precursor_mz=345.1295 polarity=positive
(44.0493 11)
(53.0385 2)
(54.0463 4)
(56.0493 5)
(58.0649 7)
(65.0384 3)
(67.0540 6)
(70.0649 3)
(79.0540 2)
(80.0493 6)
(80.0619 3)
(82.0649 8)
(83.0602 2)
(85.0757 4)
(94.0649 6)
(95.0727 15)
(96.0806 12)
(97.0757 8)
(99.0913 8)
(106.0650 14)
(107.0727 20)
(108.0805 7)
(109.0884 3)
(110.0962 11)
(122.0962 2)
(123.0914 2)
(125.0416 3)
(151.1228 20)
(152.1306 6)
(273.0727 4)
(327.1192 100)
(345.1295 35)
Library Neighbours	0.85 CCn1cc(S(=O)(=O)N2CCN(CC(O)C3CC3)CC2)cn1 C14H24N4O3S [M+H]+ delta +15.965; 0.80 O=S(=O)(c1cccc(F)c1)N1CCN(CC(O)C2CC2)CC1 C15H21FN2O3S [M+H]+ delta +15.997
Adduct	[M+H]+
Neutral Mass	344.1228
Formula	C15H24N2O3S2
Fragments	327.1192 C15H23N2O2S2+; 151.1228 C9H15N2+; 107.0727 C7H9N+; 106.0650 C7H8N+; 95.0727 C6H9N+
Smiles	CCc1ccc(S(=O)(=O)N2CCN(CC(O)C3CC3)CC2)s1
Instrument	Orbitrap ID-X, MSn scans merged into one pseudo-MS2
Collision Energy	stepped or merged NCE 20/30/40/60
